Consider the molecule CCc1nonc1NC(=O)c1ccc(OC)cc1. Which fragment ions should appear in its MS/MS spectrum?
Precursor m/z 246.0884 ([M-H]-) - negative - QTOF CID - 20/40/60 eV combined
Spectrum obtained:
STRONG: 191.0465	176.0227	175.0515	160.0281	120.0215 [C5H2N3O-]	117.0220 [C7H3NO-]	92.0269 [C4H2N3-]. MEDIUM: 246.0885 [C12H12N3O3-]	147.0561	132.0330	104.0270	89.0274 [C6H3N-].
Ion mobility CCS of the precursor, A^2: 157.5
